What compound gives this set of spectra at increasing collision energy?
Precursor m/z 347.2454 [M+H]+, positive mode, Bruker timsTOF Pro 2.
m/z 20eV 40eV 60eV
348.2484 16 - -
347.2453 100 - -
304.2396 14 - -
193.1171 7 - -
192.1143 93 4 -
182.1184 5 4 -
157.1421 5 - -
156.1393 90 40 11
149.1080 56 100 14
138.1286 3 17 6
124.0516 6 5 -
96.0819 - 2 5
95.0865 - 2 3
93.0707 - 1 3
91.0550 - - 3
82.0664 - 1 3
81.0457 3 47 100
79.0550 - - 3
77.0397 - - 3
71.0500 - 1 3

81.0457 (C4H5N2+) becomes the base peak at high energy, while 347.2453 (C19H31N4O2+) holds that role at low energy.
fragments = 192.1143 C10H14N3O+, 156.1393 C9H18NO+, 149.1080 C9H13N2+, 138.1286 C9H16N+, 81.0457 C4H5N2+
formula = C19H30N4O2
smiles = O=C(NCc1ccn(C2CCCC2)n1)N1CCC(C2CCCO2)CC1
